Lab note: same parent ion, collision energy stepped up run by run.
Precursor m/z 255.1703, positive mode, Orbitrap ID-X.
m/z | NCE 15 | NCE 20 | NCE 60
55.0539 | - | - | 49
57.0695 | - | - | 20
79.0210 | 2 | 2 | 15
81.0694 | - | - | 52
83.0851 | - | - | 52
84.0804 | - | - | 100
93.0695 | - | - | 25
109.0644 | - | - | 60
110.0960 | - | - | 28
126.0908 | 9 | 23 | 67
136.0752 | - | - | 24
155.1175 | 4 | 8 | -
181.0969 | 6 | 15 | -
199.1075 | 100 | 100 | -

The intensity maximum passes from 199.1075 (C9H15N2O3+) at low energy to 84.0804 (C5H10N+) at high energy.
{"adduct": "[M+H]+", "fragments": "199.1075 C9H15N2O3+, 181.0969 C9H13N2O2+, 136.0752 C8H10NO+, 126.0908 C7H12NO+, 110.0960 C7H12N+, 109.0644 C7H9O+, 93.0695 C7H9+, 84.0804 C5H10N+", "formula": "C13H22N2O3", "smiles": "CC(C)(C)OC(=O)N1CCC2(CCC(=O)N2)CC1"}
